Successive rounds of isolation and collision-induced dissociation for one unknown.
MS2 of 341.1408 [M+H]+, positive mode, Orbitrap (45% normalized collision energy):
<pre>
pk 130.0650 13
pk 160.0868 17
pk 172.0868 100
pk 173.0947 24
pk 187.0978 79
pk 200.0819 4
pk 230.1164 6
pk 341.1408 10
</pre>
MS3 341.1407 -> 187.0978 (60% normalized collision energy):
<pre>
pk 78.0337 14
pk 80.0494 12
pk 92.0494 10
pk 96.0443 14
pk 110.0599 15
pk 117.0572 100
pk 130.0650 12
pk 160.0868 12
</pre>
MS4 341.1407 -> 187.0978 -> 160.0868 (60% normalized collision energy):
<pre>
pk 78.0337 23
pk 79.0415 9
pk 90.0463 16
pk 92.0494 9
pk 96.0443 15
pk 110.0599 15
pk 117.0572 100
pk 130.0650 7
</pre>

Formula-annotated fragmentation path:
C18H18FN4O2+ -(C8H7FO2)-> C10H11N4+ -(CHN)-> C9H10N3+
formula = C18H17FN4O2
smiles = Cn1nc(-c2ccccn2)cc1CNC(=O)COc1ccccc1F
